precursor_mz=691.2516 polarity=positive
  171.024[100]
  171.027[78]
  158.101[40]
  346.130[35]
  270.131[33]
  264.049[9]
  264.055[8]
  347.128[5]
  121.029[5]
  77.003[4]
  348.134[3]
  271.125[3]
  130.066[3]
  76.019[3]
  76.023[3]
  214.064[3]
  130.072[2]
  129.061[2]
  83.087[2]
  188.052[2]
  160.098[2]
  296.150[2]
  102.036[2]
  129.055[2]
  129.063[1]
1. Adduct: [2M+H]+
2. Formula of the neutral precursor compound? C16H21F2NO3S
3. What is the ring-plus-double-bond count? 6
4. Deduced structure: CCC1(CC)CN(C(=O)c2ccc(OC(F)F)cc2)CCS1=O
5. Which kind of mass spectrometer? Bruker timsTOF Pro 2
6. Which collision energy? 60 eV
7. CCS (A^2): 263.3
